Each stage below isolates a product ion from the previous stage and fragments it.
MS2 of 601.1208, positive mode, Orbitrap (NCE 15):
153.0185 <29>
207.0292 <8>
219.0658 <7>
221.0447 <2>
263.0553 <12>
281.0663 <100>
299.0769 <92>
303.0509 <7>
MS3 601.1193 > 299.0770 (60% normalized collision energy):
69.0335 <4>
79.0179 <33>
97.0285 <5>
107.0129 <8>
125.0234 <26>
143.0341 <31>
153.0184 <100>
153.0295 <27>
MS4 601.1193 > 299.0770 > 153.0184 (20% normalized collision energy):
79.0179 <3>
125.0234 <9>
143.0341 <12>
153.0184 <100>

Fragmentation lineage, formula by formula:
C28H25O15+ -(C15H10O7)-> C13H15O8+ -(C6H10O4)-> C7H5O4+
Adduct	[M+H]+
Formula	C28H24O15
Np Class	Shikimates and Phenylpropanoids; Flavonoids
Smiles	CC1OC(Oc2c(-c3ccc(O)c(O)c3)oc3cc(O)cc(O)c3c2=O)C(OC(=O)c2cc(O)c(O)c(O)c2)C(O)C1O
Name	2''-O-Galloylquercitrin
